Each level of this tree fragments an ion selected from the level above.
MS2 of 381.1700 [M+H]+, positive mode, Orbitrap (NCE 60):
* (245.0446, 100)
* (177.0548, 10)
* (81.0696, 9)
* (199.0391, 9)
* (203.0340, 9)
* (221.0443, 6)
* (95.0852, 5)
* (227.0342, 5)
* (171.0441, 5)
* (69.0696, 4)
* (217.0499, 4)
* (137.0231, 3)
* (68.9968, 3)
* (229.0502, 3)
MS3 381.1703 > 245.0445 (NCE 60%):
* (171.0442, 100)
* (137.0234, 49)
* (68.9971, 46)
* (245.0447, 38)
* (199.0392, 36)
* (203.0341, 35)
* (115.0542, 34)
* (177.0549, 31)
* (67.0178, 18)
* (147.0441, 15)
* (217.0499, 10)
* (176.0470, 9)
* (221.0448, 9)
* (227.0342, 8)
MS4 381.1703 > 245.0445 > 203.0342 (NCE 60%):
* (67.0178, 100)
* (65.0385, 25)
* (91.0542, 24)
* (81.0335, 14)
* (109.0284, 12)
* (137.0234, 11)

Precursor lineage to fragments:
C23H25O5+ -(C10H16)-> C13H9O5+ -(C2H2O)-> C11H7O4+
{"formula": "C23H24O5", "class": "1-benzopyrans", "smiles": "CC(C)=CCCC(C)=CCOc1ccc2oc3cc(O)cc(O)c3c(=O)c2c1", "name": "7-[(2E)-3,7-dimethylocta-2,6-dienoxy]-1,3-dihydroxyxanthen-9-one", "main_genus": "Cratoxylum"}
